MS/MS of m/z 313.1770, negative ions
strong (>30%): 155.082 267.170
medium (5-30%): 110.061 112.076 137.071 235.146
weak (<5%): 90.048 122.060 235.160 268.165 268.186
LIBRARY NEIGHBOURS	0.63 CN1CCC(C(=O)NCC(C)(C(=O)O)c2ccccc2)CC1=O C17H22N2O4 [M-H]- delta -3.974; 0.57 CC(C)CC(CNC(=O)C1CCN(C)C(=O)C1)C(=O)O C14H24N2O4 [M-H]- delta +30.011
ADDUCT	[M+HCOO]-
NEUTRAL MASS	268.1787
CANDIDATE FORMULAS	C14H24N2O3 (+0.4 ppm), C9H25ClN6O (+3.6 ppm), C11H25FN2O4 (-3.9 ppm); 11 CHNOPSFCl formulas within 10 ppm
FORMULA	C14H24N2O3
SMILES	COC1(CCNC(=O)C2CC(C)CC(=O)N2)CCC1
INSTRUMENT	Bruker timsTOF Pro 2
COLLISION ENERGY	40 eV
CCS	179.7
